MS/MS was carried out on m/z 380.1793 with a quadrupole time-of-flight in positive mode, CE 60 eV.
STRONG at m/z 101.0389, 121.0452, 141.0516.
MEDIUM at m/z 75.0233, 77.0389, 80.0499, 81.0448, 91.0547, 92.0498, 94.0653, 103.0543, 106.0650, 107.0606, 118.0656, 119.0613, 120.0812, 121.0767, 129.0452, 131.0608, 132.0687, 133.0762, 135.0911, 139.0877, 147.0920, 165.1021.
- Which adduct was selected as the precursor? [M+H]+
- So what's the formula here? C19H23F2N3O3
- Which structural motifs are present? amide, methoxy, benzene ring, pyrazole, aryl fluoride
- Structure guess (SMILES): COCCn1cc(C2OCCC2C(=O)NCCc2c(F)cccc2F)cn1
